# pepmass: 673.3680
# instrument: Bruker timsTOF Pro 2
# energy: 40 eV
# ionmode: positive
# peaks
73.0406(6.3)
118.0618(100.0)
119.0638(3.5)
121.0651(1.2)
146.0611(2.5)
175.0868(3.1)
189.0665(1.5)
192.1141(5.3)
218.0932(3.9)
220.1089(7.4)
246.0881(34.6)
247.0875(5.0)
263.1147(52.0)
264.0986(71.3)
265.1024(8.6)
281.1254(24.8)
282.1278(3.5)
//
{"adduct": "[2M+H]+", "formula": "C16H24N4O4", "precursor_ion": "C32H49N8O8+", "smiles": "O(Cc1cccc(CNC(=O)NC(C(N)=O)C(N)=O)c1)C(C)(C)C", "name": "2-{[({3-[(tert-butoxy)methyl]phenyl}methyl)carbamoyl]amino}propanediamide"}
